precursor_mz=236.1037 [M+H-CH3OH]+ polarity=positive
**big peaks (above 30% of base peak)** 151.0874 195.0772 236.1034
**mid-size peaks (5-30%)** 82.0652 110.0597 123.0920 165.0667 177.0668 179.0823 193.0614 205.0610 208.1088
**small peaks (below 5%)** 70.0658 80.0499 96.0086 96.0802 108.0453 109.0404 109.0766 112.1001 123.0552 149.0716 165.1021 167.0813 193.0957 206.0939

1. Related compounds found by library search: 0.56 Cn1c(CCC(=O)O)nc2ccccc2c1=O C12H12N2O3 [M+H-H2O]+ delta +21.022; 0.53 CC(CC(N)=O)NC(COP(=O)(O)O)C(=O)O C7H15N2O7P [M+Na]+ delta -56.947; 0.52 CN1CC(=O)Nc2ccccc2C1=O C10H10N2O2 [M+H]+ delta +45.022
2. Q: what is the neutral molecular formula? C12H17N3O4
3. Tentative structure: CNC(=O)C1(COC)CCCN1C(=O)c1ccon1
4. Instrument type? Bruker timsTOF Pro 2
5. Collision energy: 20 eV
6. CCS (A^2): 145.9
